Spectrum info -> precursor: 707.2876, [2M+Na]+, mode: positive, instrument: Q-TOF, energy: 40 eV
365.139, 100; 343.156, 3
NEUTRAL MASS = 342.1492
FORMULA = C18H19FN4O2
PRECURSOR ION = C36H38F2N8NaO4+
